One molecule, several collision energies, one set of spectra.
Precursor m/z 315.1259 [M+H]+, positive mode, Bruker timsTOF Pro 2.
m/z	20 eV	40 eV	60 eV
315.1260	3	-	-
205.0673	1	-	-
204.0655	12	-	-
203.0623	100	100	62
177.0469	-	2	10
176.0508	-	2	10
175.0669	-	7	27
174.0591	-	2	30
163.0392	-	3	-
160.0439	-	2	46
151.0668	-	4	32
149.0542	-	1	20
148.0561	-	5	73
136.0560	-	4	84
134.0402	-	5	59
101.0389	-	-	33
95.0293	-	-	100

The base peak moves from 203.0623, C11H8FN2O+, at the lowest energy to 95.0293, C6H4F+, at the highest.
- Annotate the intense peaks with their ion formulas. 203.0623 C11H8FN2O+; 175.0669 C10H8FN2+; 174.0591 C10H7FN2+; 160.0439 C9H5FN2+; 95.0293 C6H4F+
- Elemental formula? C16H15FN4O2
- What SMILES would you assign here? Cc1cnc(CNC(=O)c2cnn(-c3ccc(F)cc3)c2C)o1
- Can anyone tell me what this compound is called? 1-(4-fluorophenyl)-5-methyl-N-[(5-methyl-1,3-oxazol-2-yl)methyl]-1H-pyrazole-4-carboxamide
